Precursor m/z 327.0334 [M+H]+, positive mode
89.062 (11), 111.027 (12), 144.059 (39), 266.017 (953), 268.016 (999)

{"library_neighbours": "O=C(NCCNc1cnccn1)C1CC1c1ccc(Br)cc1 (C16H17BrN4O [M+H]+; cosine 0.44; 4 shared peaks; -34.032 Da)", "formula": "C13H15BrN2O3", "rdbe": "7", "groups": "amide, carbamate, benzene ring, aryl bromide", "smiles": "NC(=O)OCCNC(=O)C1CC1c1cccc(Br)c1", "instrument": "Bruker timsTOF Pro 2", "collision_energy": "20 eV", "ccs": "171.7"}
